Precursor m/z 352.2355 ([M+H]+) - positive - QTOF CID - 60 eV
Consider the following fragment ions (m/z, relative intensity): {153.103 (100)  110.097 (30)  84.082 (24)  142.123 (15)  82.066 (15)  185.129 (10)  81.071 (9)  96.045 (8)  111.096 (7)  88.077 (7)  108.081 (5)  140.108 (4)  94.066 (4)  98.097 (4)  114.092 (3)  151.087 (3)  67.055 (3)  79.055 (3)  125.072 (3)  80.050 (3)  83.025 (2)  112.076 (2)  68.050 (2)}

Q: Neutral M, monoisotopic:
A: 351.2270
Q: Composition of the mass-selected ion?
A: C17H30N5O3+
Q: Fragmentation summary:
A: 185.129 C9H17N2O2+; 153.103 C8H13N2O+; 142.123 C8H16NO+; 110.097 C7H12N+; 96.045 C5H6NO+; 84.082 C5H10N+; 82.066 C5H8N+; 81.071 C6H9+
Q: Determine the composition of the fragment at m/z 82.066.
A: C5H8N+
Q: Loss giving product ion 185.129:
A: C8H13N3O
Q: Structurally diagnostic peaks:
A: 84.082 = tetrahydropyridinium (piperidine type)
Q: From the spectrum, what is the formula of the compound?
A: C17H29N5O3
Q: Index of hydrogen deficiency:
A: 6
Q: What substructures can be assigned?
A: methoxy, tertiary amine, urea, piperidine
Q: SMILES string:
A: C1(c2nc(C)no2)CCN(C(=O)NC2CCN(CCOC)CC2)CC1
